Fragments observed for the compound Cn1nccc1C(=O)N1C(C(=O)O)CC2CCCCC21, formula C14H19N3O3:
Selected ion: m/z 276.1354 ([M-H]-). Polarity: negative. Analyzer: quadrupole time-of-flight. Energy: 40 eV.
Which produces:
81.046 100 [C4H5N2-]
150.092 82 [C9H12NO-]
132.081 21 [C9H10N-]
150.069 13 [C7H8N3O-]
204.112 6
107.037 5 [C6H5NO-]
130.066 4 [C9H8N-]
232.146 3 [C13H18N3O-]
97.066 3 [C6H9O-]
148.078 3 [C9H10NO-]
212.120 3 [C13H14N3-]
128.052 2
